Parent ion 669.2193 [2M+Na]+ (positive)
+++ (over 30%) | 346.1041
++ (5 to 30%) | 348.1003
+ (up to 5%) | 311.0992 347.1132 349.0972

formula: C14H18ClN5O2
instrument: Bruker timsTOF Pro 2
collision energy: 40 eV
ccs: 239.4
